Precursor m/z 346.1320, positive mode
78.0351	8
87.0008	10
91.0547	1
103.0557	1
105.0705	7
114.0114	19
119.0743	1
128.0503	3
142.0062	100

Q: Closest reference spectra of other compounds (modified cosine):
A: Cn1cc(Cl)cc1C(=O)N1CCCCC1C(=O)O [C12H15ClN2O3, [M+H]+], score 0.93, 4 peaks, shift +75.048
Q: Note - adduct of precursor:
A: [M+H]+
Q: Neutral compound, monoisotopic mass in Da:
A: 345.1244
Q: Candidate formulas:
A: C18H20ClN3O2 (+0.9 ppm), C13H25F2NO3S2 (+1.0 ppm), C11H22F2N3O5P (-5.2 ppm), C11H23NO11 (-6.9 ppm), C16H19ClF3N3 (+8.0 ppm); 64 CHNOPSFCl formulas within 10 ppm
Q: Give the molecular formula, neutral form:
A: C18H20ClN3O2
Q: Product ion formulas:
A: 142.0062 C6H5ClNO+, 114.0114 C5H5ClN+, 78.0351 C5H4N+
Q: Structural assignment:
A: Cn1cc(Cl)cc1C(=O)N1CCCNC(=O)C1Cc1ccccc1
Q: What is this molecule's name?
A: 3-benzyl-4-(4-chloro-1-methyl-1H-pyrrole-2-carbonyl)-1,4-diazepan-2-one
Q: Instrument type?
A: Bruker timsTOF Pro 2
Q: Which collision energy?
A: 60 eV
Q: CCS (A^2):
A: 177.2
